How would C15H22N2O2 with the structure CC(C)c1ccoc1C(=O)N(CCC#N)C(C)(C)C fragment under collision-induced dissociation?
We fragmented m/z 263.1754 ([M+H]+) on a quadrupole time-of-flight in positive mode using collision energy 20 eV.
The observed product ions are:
111.0812 0.045
136.0775 0.033
137.0607 0.355
154.0872 0.294
165.0659 0.021
166.0869 0.131
207.1131 1.000
